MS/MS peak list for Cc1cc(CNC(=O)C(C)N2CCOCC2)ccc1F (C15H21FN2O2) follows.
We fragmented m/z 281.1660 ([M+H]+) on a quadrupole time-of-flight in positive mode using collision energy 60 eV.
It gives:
- ABUNDANT (above 30% of base peak): 114.0916
- LESS ABUNDANT (5-30%): 77.0391; 84.0812; 123.0611
- LOW ABUNDANCE (below 5%): 70.0655; 86.0969; 103.0550
Ion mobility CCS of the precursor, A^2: 170.6
